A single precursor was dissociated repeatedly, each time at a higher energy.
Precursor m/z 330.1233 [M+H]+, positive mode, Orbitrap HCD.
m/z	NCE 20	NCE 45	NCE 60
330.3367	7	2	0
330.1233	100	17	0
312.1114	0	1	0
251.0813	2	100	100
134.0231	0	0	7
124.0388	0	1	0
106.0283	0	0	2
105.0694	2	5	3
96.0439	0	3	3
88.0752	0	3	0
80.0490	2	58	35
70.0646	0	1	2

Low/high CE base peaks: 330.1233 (C20H16N3O2+) / 251.0813 (C15H11N2O2+).
{"fragments": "251.0813 C15H11N2O2+; 80.0490 C5H6N+", "formula": "C20H15N3O2", "smiles": "Cc1cccc(-c2nc3cc(NC(=O)c4ccccn4)ccc3o2)c1"}
